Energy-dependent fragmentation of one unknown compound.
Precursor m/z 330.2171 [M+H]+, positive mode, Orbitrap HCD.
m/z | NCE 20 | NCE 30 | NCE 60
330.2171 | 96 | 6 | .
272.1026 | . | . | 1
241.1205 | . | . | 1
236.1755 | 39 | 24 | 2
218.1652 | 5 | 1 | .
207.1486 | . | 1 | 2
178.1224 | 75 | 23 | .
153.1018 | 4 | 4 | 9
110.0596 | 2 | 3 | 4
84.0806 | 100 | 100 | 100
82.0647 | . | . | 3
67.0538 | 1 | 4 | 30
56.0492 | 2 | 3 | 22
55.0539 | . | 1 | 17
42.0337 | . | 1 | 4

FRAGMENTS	236.1755 C13H22N3O+; 178.1224 C11H16NO+; 84.0806 C5H10N+; 67.0538 C5H7+; 56.0492 C3H6N+; 55.0539 C4H7+
FORMULA	C19H27N3O2
SMILES	C1C=CCC1C(=O)N1CCC(COc2ccc(C(C)(C)C)nn2)C1
